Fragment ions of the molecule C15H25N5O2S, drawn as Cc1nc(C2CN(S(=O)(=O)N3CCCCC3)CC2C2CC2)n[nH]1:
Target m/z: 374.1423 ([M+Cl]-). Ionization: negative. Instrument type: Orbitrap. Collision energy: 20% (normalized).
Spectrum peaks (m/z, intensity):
125.035 933
126.038 577 C6H8NS-
338.166 999 C15H24N5O2S-
